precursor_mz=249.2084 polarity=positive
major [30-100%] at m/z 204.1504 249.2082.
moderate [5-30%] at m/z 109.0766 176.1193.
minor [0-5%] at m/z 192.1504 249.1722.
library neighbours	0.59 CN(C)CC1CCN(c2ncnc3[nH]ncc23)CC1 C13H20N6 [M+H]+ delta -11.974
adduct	[M+H]+
formula	C14H24N4
fragments	204.1504 C12H18N3+; 176.1193 C10H14N3+; 109.0766 C6H9N2+
smiles	Cc1cc(N2CCCC2CCN(C)C)nc(C)n1
name	{2-[1-(2,6-dimethylpyrimidin-4-yl)pyrrolidin-2-yl]ethyl}dimethylamine
instrument	Bruker timsTOF Pro 2
collision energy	20 eV
ccs	159.9
